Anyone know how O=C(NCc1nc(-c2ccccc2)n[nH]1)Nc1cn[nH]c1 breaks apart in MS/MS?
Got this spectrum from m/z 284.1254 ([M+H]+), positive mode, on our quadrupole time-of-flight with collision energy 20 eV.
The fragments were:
84.0570 (int. 2)
158.0719 (int. 35)
175.0986 (int. 100)
201.0779 (int. 12)
284.1264 (int. 3)
